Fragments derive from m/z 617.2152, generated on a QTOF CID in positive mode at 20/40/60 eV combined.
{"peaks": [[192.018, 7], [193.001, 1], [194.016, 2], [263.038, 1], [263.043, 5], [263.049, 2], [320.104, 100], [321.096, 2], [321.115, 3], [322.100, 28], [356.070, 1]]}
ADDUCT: [2M+Na]+
NEUTRAL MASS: 297.1132
FORMULA: C15H20ClNO3
FRAGMENTS: 192.018 C8H8ClNNaO+
GROUPS: carboxylic acid; amide; benzene ring; aryl chloride
SMILES: CC(C)(NC(=O)Cc1cccc(Cl)c1)C(C)(C)C(=O)O
